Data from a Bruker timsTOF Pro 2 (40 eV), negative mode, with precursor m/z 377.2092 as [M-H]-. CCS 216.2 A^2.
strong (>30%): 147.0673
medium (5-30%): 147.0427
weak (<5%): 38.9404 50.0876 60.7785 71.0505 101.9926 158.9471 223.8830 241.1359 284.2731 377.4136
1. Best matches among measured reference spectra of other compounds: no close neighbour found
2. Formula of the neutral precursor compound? C21H26N6O
3. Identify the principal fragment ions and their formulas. 147.0673 C7H7N4-
4. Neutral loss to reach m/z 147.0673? C14H18N2O
5. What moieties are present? amide, pyridine, imidazole, pyrazole
6. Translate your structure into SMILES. C1(c2ncc3n2CCC(C(=O)Nc2cnc4[nH]nc(C)c4c2)C3)CCCCC1
7. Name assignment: 3-cyclohexyl-N-{3-methyl-1H-pyrazolo[3,4-b]pyridin-5-yl}-5H,6H,7H,8H-imidazo[1,5-a]pyridine-7-carboxamide
